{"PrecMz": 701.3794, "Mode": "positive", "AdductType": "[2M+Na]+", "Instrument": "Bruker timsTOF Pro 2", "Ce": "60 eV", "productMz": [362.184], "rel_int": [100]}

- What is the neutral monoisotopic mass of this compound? 339.1947
- Which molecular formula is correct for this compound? C20H25N3O2
- In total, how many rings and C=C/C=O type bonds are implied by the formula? 10
